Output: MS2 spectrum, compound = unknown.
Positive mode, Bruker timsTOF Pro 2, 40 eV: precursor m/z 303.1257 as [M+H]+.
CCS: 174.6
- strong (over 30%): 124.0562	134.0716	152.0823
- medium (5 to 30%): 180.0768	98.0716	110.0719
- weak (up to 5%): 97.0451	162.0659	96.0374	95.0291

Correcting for [M+H]+, the parent compound comes out at 303.1257 - 1.0073 = 302.1184 Da.
Mass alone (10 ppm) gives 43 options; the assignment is C15H15FN4O2, error +1.7 ppm, RDBE 10.
Going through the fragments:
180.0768 C8H10N3O2+, loss of C7H6FN
162.0659 C8H8N3O+, loss of C7H8FNO
152.0823 C7H10N3O+, loss of C8H6FNO
134.0716 C7H8N3+, loss of C8H8FNO2
124.0562 C7H7FN+, loss of C8H9N3O2
98.0716 C4H8N3+, loss of C11H8FNO2
97.0451 C6H6F+, loss of C9H10N4O2
Q: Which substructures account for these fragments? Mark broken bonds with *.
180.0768 *C(=O)CC(*)C(=O)Nc1cc(C)n[nH]1
162.0659 *CC(C*)C(=O)Nc1cc(C)n[nH]1
124.0562 *CN(*)c1ccc(F)cc1
98.0716 *Nc1cc(C)n[nH]1
Record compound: 1-(4-fluorophenyl)-N-(3-methyl-1H-pyrazol-5-yl)-5-oxopyrrolidine-3-carboxamide [C15H15FN4O2] Cc1cc(NC(=O)C2CC(=O)N(c3ccc(F)cc3)C2)[nH]n1
